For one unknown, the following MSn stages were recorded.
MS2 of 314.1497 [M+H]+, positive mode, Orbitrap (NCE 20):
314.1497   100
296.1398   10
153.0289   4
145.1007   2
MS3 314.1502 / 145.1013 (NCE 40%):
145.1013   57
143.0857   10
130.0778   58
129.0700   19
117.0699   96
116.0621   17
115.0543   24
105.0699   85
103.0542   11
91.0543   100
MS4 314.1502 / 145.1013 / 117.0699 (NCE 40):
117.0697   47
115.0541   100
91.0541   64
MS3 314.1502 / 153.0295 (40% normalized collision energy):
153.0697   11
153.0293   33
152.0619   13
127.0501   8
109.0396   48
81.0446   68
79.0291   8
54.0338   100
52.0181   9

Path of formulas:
C17H20N3O3+, minus C6H7N3O3 gives C11H13+, minus C2H4 gives C9H9+
C17H20N3O3+, minus C11H15N gives C6H5N2O3+
1. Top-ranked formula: C17H19N3O3
2. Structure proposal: c1cccc(CC2CCN(C(=O)c3cc(C(=O)O)nn3C)C2)c1
